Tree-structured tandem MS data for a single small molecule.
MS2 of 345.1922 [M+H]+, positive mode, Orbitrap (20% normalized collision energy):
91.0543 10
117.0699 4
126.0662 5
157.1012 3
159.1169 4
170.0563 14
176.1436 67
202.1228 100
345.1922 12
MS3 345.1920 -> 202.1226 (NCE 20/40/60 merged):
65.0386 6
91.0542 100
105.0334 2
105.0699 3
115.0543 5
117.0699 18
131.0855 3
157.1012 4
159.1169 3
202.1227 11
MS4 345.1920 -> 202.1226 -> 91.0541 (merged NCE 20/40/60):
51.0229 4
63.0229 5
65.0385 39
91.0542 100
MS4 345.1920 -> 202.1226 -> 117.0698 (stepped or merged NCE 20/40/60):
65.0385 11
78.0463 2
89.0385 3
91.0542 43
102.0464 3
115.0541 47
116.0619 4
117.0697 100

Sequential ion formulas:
C18H25N4O3+ -(C5H9N3O2)-> C13H16NO+ -(C6H9NO)-> C7H7+
C18H25N4O3+ -(C5H9N3O2)-> C13H16NO+ -(C4H7NO)-> C9H9+
- Formula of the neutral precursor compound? C18H24N4O3
- Inferred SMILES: O=C(NCCN1C(=O)CNC1=O)N1CCC(Cc2ccccc2)CC1
